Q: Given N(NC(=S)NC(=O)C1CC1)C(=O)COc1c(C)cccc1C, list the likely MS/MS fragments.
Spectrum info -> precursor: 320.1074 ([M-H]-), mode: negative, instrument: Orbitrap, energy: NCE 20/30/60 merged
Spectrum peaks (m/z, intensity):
57.975:10[CNS-] 68.014:3[C3H2NO-] 96.020:6 109.040:11 113.989:7[C3H2N2OS-] 121.065:100[C8H9O-] 141.012:7[C5H5N2OS-] 165.053:37 198.033:15[C7H8N3O2S-] 203.082:4 235.054:7[C11H11N2O2S-] 286.119:29 320.107:16[C15H18N3O3S-]
